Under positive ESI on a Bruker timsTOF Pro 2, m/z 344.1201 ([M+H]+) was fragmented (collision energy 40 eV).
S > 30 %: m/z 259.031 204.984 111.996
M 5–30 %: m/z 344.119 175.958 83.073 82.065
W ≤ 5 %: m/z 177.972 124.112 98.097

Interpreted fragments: 259.031 C10H12ClN2O2S+; 175.958 C5H3ClNO2S+; 83.073 C5H9N+; 82.065 C5H8N+
Formula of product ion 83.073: C5H9N+
MolecularFormula: C15H22ClN3O2S
Any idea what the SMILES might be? O=S(=O)(c1cncc(Cl)c1)N1CCCC(N2CCCCC2)C1
